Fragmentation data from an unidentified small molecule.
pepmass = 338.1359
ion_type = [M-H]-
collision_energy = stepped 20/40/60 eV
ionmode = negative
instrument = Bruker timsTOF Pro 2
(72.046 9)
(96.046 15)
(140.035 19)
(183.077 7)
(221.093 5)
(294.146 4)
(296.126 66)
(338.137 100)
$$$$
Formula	C15H21N3O6
Groups	carboxylic acid; amide; morpholine
Smiles	CC(=O)N(CC(=O)O)CC1CN(C(=O)c2c(C)noc2C)CCO1
